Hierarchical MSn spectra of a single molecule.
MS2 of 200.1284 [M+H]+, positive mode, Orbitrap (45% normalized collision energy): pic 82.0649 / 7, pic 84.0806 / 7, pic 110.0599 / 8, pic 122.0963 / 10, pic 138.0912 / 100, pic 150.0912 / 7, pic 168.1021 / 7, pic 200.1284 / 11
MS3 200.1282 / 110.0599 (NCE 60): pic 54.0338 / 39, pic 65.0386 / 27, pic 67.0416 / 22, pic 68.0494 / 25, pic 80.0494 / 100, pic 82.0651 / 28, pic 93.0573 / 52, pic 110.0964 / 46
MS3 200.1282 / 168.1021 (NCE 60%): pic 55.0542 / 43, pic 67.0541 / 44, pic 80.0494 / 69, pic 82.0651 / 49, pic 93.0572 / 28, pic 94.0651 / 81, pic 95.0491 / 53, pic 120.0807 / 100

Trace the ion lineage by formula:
C10H18NO3+, minus C4H10O2 gives C6H8NO+
C10H18NO3+, minus CH4O gives C9H14NO2+
{"formula": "C10H17NO3", "class": "Organoheterocyclic compounds > Quinuclidines > Quinuclidones", "smiles": "N12CCC(CC1)C(=O)C2(CO)COC"}
